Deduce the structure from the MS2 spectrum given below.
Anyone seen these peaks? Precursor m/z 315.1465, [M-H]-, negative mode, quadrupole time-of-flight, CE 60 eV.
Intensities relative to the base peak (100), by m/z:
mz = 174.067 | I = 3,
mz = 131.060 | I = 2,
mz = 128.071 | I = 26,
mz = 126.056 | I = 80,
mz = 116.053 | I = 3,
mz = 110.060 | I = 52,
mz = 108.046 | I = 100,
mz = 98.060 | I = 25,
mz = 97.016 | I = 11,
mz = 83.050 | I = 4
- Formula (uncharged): C16H20N4O3
- Report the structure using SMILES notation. Cc1ccc(-c2noc(NCC3(C(N)=O)CCOCC3)n2)cc1
- Which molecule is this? 4-({[3-(4-methylphenyl)-1,2,4-oxadiazol-5-yl]amino}methyl)oxane-4-carboxamide
